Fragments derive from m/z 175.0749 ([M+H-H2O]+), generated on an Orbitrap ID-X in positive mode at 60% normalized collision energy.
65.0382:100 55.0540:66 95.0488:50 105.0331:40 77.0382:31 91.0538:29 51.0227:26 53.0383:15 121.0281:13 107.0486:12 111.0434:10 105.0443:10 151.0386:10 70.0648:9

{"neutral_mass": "192.0786", "candidate_formulas": "C9H14F2S (-1.2 ppm), C6H13ClN4O (+2.1 ppm), C11H12O3 (-2.4 ppm); 4 CHNOPSFCl formulas within 5 ppm", "formula": "C11H12O3", "fragments": "105.0331 C7H5O+; 95.0488 C6H7O+; 77.0382 C6H5+; 65.0382 C5H5+; 55.0540 C4H7+", "diagnostic_ions": "105.0331 = benzoyl, 77.0382 = phenyl", "name": "2-cyclobutoxybenzoic acid", "smiles": "O=C(O)c1ccccc1OC1CCC1"}
